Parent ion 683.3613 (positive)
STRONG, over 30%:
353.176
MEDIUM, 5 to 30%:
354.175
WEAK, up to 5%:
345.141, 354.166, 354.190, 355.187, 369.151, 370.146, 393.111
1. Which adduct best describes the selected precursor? [2M+Na]+
2. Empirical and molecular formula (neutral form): C18H23FN4O
3. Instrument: Bruker timsTOF Pro 2
4. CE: 20 eV
5. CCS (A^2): 246.7
